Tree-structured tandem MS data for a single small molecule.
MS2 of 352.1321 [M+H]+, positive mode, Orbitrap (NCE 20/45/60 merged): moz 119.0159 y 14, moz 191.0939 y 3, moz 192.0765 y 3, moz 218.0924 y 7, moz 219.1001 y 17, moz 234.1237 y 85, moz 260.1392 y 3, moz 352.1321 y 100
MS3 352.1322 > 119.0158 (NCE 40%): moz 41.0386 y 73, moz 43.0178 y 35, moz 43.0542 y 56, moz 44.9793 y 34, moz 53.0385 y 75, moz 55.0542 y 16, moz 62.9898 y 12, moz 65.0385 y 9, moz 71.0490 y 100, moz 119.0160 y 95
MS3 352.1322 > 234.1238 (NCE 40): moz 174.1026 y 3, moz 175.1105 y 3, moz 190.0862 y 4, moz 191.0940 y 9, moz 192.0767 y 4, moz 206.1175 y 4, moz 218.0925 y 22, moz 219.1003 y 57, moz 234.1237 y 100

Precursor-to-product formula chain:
C16H22N3O4S+ -(C12H15N3O2)-> C4H7O2S+
C16H22N3O4S+ -(C4H6O2S)-> C12H16N3O2+
{"formula": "C16H21N3O4S", "smiles": "COC(=O)c1cc(C(C)C)nc2c1c(C)nn2C1CCS(=O)(=O)C1"}
